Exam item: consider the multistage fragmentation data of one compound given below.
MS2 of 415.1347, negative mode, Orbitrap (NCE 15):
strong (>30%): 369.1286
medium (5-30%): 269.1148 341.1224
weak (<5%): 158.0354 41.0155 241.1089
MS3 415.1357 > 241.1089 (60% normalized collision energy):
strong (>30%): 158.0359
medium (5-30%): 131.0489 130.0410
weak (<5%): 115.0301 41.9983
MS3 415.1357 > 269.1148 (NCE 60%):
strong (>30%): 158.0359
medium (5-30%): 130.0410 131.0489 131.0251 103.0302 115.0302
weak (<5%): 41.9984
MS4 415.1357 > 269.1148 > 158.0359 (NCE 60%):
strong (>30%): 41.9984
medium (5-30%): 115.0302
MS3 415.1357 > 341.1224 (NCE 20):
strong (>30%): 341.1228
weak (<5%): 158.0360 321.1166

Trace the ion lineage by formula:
C16H18F3N6O4- -(C3H5F3O3)-> C13H13N6O-
Adduct	[M+HCOO]-
Formula	C15H17F3N6O2
Smiles	O=C(Nc1ccc(-n2cnnn2)cc1)N1CCCC(OCC(F)(F)F)C1
Name	N-[4-(1H-1,2,3,4-tetrazol-1-yl)phenyl]-3-(2,2,2-trifluoroethoxy)piperidine-1-carboxamide
